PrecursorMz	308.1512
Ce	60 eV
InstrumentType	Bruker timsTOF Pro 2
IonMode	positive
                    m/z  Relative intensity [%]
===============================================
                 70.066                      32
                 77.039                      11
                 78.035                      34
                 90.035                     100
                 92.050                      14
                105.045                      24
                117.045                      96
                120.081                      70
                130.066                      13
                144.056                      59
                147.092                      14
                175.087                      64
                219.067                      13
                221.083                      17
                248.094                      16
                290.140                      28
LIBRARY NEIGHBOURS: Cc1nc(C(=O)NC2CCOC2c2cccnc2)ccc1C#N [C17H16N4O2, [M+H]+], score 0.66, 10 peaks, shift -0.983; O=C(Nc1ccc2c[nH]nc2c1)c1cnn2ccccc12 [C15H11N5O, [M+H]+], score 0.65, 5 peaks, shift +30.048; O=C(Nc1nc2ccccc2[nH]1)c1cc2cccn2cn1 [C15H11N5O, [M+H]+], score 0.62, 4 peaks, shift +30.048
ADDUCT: [M+H]+
CANDIDATE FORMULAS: C17H17N5O (+2.0 ppm), C16H22ClN3O (-4.0 ppm), C11H22ClN5O3 (+9.1 ppm); 25 CHNOPSFCl formulas within 10 ppm
FORMULA: C17H17N5O
FRAGMENTS: 175.087 C10H11N2O+, 117.045 C7H5N2+, 90.035 C6H4N+
DIAGNOSTIC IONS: 70.066 = pyrrolinium (proline/pyrrolidine immonium)
GROUPS: amide; benzene ring; pyridine; pyrrolidine; imidazole
SMILES: O=C(Nc1cccc2[nH]cnc12)c1ccc(N2CCCC2)nc1
